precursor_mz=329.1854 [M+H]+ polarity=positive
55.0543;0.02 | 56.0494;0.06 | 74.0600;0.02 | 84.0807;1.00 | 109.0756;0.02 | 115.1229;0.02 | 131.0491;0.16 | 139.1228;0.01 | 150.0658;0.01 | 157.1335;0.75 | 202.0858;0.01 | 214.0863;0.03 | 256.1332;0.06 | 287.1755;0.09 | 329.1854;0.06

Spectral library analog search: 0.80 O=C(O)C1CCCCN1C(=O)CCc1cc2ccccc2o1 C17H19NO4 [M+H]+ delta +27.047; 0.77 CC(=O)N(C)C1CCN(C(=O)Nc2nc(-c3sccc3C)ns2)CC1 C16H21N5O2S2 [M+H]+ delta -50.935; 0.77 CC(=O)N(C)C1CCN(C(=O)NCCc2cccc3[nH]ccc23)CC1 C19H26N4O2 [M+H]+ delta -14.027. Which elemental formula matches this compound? C19H24N2O3. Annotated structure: CC(=O)N(C)C1CCN(C(=O)CCc2cc3ccccc3o2)CC1. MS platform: Orbitrap ID-X. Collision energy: NCE 30%.
